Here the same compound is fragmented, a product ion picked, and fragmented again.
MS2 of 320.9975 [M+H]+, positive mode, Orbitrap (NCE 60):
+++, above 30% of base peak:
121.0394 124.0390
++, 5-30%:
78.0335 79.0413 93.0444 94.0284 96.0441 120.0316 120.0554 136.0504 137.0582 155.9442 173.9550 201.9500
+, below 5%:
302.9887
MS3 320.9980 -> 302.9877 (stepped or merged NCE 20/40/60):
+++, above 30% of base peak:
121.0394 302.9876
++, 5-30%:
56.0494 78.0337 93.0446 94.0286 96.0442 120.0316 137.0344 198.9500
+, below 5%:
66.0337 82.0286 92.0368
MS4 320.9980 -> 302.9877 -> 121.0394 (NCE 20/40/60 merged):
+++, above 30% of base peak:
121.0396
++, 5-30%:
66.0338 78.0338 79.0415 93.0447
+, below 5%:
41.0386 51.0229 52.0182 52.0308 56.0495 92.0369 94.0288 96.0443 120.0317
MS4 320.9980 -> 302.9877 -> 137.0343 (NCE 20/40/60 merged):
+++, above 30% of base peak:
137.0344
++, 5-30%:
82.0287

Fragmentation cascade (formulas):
C12H10BrN4O2+ -(H2O)-> C12H8BrN4O+ -(C6H3BrN2)-> C6H5N2O+
Composition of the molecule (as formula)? C12H9BrN4O2
Compound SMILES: O=C(NNC(=O)c1cncc(Br)c1)c1cccnc1
